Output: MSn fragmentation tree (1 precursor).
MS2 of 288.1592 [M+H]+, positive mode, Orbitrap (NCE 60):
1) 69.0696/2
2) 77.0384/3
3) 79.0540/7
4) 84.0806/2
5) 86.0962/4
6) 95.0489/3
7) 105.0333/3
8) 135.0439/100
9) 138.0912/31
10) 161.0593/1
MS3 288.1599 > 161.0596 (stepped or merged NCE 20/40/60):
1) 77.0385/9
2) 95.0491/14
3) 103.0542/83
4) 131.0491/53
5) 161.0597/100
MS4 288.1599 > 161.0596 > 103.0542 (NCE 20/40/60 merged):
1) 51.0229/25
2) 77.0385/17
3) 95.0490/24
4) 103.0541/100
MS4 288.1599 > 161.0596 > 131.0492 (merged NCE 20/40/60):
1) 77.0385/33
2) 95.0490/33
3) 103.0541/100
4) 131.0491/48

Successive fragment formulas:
C17H22NO3+ -(C7H13NO)-> C10H9O2+ -(C2H2O2)-> C8H7+
C17H22NO3+ -(C7H13NO)-> C10H9O2+ -(CH2O)-> C9H7O+
{"formula": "C17H21NO3", "name": "Piperanine", "smiles": "C1CCCN(C(=O)C=CCCc2ccc3c(c2)OCO3)C1"}
